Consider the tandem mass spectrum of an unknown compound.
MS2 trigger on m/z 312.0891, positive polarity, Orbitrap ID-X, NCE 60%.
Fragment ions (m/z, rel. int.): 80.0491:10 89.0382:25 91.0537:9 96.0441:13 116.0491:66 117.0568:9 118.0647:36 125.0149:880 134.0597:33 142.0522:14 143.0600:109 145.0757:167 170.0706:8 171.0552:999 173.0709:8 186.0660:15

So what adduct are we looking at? [M+H]+. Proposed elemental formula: C17H14ClN3O. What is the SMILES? O=C(NCc1cccc(Cl)c1)c1cccn1-c1cccnc1. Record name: N-[(3-CHLOROPHENYL)METHYL]-1-(PYRIDIN-3-YL)-1H-PYRROLE-2-CARBOXAMIDE.
